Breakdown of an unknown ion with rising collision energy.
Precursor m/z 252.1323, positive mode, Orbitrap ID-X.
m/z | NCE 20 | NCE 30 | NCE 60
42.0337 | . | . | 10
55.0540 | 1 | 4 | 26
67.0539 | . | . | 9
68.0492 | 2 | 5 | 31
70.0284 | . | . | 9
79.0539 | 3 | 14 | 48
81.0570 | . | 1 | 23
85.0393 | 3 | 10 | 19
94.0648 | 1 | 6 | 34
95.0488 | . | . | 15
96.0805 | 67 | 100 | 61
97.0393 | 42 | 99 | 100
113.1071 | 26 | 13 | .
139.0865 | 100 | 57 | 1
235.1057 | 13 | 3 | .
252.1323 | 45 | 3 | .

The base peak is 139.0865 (C7H11N2O+) when the collision energy is low and 97.0393 (C4H5N2O+) when it is high.
ADDUCT	[M+H]+
FORMULA	C10H16F3N3O
SMILES	NC12CCC1CN(C(=O)NCCC(F)(F)F)C2
